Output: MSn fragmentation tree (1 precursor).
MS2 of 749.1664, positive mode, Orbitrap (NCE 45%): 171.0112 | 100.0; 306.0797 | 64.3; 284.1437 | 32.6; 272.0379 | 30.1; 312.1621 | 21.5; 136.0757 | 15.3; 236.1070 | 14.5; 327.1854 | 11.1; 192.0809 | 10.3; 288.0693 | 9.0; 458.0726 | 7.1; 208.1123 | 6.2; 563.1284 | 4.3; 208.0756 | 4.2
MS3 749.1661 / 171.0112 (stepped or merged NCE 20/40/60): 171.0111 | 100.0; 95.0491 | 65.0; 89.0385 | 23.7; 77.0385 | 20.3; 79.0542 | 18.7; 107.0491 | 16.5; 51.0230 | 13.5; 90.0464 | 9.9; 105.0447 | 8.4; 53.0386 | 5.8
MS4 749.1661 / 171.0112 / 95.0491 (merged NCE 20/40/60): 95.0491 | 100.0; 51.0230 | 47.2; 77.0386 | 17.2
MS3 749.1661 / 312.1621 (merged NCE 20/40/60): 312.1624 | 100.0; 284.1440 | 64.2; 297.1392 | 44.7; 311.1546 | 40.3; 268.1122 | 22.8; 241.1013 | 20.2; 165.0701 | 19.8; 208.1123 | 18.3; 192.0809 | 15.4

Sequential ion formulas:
C37H37N2O9S3+, minus C30H30N2O6S2 gives C7H7O3S+
Question: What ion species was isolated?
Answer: [M+H]+
Question: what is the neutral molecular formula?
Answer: C37H36N2O9S3
Question: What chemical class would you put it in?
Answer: Phenylmethylamines
Question: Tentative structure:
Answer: CCN(Cc1cccc(S(=O)(=O)[O-])c1)c1ccc(C(=C2C=CC(=[N+](CC)Cc3cccc(S(=O)(=O)O)c3)C=C2)c2ccccc2S(=O)(=O)O)cc1
Question: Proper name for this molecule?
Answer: Brillant blue
